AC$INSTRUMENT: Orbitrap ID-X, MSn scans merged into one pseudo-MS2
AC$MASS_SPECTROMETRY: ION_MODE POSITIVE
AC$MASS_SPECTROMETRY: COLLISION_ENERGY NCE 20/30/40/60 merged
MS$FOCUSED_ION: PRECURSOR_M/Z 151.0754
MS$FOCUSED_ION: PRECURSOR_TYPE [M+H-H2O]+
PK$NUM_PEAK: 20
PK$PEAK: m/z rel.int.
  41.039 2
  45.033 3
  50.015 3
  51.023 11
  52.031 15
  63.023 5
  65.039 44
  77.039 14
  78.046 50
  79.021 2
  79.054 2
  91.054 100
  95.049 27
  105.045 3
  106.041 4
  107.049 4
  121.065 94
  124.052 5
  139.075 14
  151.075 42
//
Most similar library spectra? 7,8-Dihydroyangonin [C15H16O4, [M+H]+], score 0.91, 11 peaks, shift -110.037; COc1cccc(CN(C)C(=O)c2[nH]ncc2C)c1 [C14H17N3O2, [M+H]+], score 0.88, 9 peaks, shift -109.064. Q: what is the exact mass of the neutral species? 168.0786. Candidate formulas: C9H12O3 (+0.3 ppm), C7H14F2S (+1.5 ppm). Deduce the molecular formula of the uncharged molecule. C9H12O3. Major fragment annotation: 121.065 C8H9O+; 91.054 C7H7+; 78.046 C6H6+. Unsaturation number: 4. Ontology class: Benzenoids > Benzene and substituted derivatives > Methoxybenzenes. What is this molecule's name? 2,4-Dimethoxybenzyl alcohol. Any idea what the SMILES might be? COc1ccc(CO)c(OC)c1.
